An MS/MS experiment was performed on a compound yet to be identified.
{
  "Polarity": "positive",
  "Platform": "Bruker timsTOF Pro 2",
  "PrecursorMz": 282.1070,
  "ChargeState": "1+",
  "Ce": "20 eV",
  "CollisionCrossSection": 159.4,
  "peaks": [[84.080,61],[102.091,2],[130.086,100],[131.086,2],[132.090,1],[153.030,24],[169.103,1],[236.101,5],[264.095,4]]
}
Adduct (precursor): [M+H]+. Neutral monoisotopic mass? 281.1012. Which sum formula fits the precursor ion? C12H16N3O5+. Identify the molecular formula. C12H15N3O5. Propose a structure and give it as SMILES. CC(C(=O)O)N(C(=O)c1c[nH]c(=O)n(C)c1=O)C1CC1.
